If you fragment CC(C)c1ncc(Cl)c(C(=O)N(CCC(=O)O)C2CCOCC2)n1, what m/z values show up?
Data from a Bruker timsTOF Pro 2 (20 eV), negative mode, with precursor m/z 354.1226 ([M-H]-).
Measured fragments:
- MINOR: 128.0730 [C6H10NO2-]
- INTERMEDIATE: 310.1358 [C15H21ClN3O2-] 354.1175
- DOMINANT: 155.0378 [C7H8ClN2-] 282.1005
